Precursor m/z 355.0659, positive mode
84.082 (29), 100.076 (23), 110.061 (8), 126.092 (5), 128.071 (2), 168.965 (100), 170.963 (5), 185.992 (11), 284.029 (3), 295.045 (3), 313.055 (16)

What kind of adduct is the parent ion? [M+H]+. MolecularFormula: C15H19BrN2O3. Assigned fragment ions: 168.965 C7H6Br+; 100.076 C5H10NO+; 84.082 C5H10N+. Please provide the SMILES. CC(=O)N1CCCC(O)(C(=O)NCc2ccccc2Br)C1. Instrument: Bruker timsTOF Pro 2. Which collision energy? 40 eV. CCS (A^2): 238.4.
